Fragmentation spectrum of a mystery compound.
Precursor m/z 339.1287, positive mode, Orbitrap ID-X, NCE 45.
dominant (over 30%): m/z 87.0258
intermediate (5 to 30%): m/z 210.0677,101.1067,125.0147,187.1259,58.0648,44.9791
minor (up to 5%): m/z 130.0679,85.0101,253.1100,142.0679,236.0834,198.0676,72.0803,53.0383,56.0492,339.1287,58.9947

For [M+H]+ the neutral molecule weighs 339.1287 - 1.0073 = 338.1214.
Elemental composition C17H23ClN2OS (-1.6 ppm, RDBE 7), picked from 36 formulas within 5 ppm.
Interpretation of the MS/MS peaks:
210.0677 C11H13ClNO+, loss of C6H11NS
187.1259 C9H19N2S+, loss of C8H5ClO
130.0679 C6H12NS+, loss of C11H12ClNO
125.0147 C7H6Cl+, loss of C10H18N2OS; chlorobenzyl
101.1067 C5H13N2+, loss of C12H11ClOS
87.0258 C4H7S+, loss of C13H17ClN2O
85.0101 C4H5S+, loss of C13H19ClN2O
58.0648 C3H8N+, loss of C14H16ClNOS
44.9791 CHS+, loss of C16H23ClN2O
It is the C17H23ClN2OS compound drawn as O=C(Cc1ccccc1Cl)N1CCCN(C2CCSC2)CC1.
